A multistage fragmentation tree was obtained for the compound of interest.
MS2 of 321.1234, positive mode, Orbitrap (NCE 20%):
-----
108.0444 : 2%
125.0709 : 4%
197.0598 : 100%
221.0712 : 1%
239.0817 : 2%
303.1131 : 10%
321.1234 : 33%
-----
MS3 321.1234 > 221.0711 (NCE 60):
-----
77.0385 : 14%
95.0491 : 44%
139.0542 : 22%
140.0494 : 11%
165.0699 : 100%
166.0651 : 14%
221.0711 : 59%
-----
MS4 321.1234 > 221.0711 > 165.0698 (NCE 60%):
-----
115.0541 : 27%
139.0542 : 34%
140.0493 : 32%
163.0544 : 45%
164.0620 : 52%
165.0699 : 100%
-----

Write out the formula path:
C19H17N2O3+ -(C5H8O2)-> C14H9N2O+ -(CN2O)-> C13H9+
adduct	[M+H]+
formula	C19H16N2O3
smiles	c1cccc(C(=O)NN=Cc2ccc(C)o2)c1Oc1ccccc1
